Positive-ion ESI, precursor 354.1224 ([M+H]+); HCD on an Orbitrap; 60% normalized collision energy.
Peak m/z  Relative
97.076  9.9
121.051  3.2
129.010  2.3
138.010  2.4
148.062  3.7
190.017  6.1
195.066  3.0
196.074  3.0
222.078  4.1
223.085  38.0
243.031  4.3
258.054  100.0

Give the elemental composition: C17H16ClN7
Assigned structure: Cc1cc(C)n(-c2nc(Nc3ccc(Cl)cc3)c3ncn(C)c3n2)n1
